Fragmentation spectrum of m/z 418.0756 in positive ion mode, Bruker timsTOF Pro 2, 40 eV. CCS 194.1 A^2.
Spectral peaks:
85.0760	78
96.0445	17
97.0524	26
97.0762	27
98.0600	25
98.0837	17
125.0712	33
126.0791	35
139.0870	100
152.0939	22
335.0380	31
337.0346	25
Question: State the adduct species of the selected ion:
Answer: [M+H]+
Question: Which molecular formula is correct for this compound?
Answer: C17H21Cl2N3O3S
Question: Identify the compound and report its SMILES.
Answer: c1(S(=O)(=O)N2CCN(Cc3cc(C)no3)CC2)c(C)c(Cl)cc(C)c1Cl
